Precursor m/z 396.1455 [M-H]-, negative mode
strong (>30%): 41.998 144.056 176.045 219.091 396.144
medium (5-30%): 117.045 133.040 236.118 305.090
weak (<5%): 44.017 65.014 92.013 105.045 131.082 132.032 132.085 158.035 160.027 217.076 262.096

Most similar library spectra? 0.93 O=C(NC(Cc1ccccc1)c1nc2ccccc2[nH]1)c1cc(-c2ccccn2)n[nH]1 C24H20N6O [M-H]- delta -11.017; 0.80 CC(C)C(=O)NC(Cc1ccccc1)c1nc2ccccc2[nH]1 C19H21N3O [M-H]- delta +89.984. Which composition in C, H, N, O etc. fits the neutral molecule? C23H19N5O2. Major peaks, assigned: 219.091 C15H11N2-, 176.045 C8H6N3O2-, 144.056 C8H6N3-, 133.040 C7H5N2O-, 41.998 CNO-. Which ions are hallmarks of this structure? 41.998 = cyanate. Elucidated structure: O=C(NC(Cc1ccccc1)c1nc2ccccc2[nH]1)c1cc(-c2ccco2)[nH]n1. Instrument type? Orbitrap ID-X. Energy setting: merged NCE 20/30/60.
